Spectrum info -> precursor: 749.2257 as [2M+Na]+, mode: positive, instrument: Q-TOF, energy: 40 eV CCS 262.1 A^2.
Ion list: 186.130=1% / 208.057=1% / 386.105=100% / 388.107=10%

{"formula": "C16H18FN5O2S", "rdbe": "10", "smiles": "S(CC(=O)N(CCC#N)c1ccccc1F)c1nnc(O)n1CCC"}
